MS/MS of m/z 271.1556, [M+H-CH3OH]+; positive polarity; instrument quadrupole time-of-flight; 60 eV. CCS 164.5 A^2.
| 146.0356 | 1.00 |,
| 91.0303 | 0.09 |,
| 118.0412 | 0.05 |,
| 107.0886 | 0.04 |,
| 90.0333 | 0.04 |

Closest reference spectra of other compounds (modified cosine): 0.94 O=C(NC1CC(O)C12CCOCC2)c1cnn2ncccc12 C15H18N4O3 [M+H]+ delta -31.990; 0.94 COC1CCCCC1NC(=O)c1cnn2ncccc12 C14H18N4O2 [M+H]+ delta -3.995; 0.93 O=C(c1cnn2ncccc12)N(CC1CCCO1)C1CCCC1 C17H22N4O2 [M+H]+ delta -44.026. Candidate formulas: C16H22N4O2 (+0.9 ppm), C13H23FN4O3 (-2.9 ppm), C10H24F2N4O4 (-6.7 ppm); 17 CHNOPSFCl formulas within 10 ppm. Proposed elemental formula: C16H22N4O2. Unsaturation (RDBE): 8. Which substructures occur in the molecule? amide; methoxy; pyrazole. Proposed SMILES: COCCC1(CNC(=O)c2cnn3ncccc23)CCCC1. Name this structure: N-{[1-(2-methoxyethyl)cyclopentyl]methyl}pyrazolo[1,5-b]pyridazine-3-carboxamide.
